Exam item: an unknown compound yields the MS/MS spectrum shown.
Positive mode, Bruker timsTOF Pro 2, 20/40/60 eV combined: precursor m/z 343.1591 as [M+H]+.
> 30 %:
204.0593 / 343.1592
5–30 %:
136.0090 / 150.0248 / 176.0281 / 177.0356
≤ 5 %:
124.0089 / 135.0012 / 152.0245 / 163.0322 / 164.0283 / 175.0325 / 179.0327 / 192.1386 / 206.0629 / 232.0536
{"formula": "C18H22N4OS", "name": "2-{octahydrocyclopenta[c]pyrrole-2-carbonyl}-1-{thieno[2,3-d]pyrimidin-4-yl}pyrrolidine", "smiles": "O=C(C1CCCN1c1ncnc2sccc12)N1CC2CCCC2C1"}
